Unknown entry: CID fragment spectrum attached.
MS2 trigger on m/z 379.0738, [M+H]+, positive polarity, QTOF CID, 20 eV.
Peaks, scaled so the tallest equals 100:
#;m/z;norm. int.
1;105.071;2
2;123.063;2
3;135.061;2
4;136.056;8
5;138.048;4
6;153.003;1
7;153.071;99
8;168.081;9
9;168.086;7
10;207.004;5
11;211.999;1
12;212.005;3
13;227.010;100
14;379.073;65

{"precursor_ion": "C15H15F4N2O3S+", "formula": "C15H14F4N2O3S", "rdbe": "8", "smiles": "COCC(NS(=O)(=O)c1ccc(C(F)(F)F)nc1)c1ccc(F)cc1"}
